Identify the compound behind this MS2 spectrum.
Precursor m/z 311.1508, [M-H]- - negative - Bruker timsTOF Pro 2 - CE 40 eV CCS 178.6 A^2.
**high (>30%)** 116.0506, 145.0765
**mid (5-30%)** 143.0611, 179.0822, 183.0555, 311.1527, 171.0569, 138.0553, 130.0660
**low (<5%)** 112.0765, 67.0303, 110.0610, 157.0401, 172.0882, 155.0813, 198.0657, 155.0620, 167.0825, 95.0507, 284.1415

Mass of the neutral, [M-H]- basis: 311.1508 + 1.0073 = 312.1581 Da
30 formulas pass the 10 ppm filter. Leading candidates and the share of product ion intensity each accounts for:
C12H21ClN8 +1.0 ppm, 91%
C17H20N4O2 -1.8 ppm, 100%
C10H17FN10O +3.2 ppm, 99%
C14H21FN4O3 -5.4 ppm, 94%
C15H25N2O3P -7.1 ppm, 94%
Tie-break: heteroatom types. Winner C17H20N4O2 (-1.8 ppm, RDBE 10); runner-up C10H17FN10O needs more element kinds.
Fragment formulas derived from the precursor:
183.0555 C11H7N2O-, loss of C6H12N2O
171.0569 C10H7N2O-, loss of C7H12N2O
145.0765 C9H9N2-, loss of C8H10N2O2
143.0611 C9H7N2-, loss of C8H12N2O2
138.0553 C7H8NO2-, loss of C10H11N3
130.0660 C9H8N-, loss of C8H11N3O2
116.0506 C8H6N-, loss of C9H13N3O2
Fragment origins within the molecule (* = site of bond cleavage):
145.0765 *c1ccccc1-n1cccn1
143.0611 *c1ccccc1-n1cccn1
138.0553 *C(=O)C1CCCCC(=O)N1
In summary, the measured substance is O=C1CCCCC(C(=O)NCc2ccccc2-n2cccn2)N1, of composition C17H20N4O2.
